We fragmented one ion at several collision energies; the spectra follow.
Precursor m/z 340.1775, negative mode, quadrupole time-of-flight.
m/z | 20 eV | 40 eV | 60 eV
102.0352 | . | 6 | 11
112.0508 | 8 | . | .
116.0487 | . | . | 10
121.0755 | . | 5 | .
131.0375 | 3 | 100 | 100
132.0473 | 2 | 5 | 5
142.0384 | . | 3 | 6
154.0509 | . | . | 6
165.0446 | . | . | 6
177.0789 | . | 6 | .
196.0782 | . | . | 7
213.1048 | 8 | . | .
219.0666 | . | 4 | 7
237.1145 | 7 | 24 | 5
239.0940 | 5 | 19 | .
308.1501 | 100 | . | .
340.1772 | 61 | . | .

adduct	[M-H]-
fragments	308.1501 C17H18N5O-, 239.0940 C13H11N4O-, 102.0352 C7H4N-
formula	C18H23N5O2
smiles	COCc1n[nH]c(C2CCCCN2Cc2cc(C#N)ccc2OC)n1
